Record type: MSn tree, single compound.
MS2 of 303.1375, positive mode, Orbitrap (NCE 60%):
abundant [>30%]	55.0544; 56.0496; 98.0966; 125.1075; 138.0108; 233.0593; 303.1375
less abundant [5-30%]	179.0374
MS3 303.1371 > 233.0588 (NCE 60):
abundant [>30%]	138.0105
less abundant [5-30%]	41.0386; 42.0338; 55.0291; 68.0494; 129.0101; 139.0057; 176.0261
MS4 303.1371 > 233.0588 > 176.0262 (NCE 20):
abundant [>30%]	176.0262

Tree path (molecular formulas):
C16H20ClN4+ -(C5H10)-> C11H10ClN4+ -(CH3N3)-> C10H7ClN+
Question: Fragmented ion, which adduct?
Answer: [M+H]+
Question: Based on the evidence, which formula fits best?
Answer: C16H19ClN4
Question: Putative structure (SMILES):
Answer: c1cc(Cl)cc(-c2nnc(C)c(N3CCC(C)CC3)n2)c1
Question: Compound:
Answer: 3-(3-chlorophenyl)-6-methyl-5-(4-methylpiperidin-1-yl)-1,2,4-triazine
